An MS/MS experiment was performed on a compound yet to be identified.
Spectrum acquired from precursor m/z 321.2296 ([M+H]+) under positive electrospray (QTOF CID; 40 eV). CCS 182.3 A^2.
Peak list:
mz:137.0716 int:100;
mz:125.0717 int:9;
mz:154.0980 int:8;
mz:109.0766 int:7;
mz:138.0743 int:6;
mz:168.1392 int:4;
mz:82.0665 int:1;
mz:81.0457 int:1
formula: C17H28N4O2
smiles: C(NC(=O)C(CN)C1CCCCCC1)c1cnc2n1CCOC2
name: 3-amino-2-cycloheptyl-N-({5H,6H,8H-imidazo[2,1-c][1,4]oxazin-3-yl}methyl)propanamide
